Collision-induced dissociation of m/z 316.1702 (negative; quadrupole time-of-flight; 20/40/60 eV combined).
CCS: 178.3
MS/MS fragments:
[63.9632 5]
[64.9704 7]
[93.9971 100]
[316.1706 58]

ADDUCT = [M-H]-
FORMULA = C14H27N3O3S
SMILES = CNS(=O)(=O)NCC(=O)N1CCCC1CC1CCCCC1
